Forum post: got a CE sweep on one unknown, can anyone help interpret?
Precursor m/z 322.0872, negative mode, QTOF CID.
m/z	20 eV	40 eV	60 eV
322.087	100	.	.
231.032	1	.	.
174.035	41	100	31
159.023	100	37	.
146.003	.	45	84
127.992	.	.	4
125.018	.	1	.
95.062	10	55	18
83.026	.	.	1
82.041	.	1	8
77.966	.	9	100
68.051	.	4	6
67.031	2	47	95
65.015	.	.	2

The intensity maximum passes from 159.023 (C5H7N2O2S-) at low energy to 77.966 (NO2S-) at high energy.
Q: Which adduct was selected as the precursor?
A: [M-H]-
Q: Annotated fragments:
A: 174.035 C5H8N3O2S-, 159.023 C5H7N2O2S-, 146.003 C3H4N3O2S-, 95.062 C5H7N2-, 77.966 NO2S-, 67.031 C3H3N2-
Q: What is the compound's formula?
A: C14H17N3O4S
Q: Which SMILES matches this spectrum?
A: CCn1nccc1S(=O)(=O)NC(Cc1ccccc1)C(=O)O
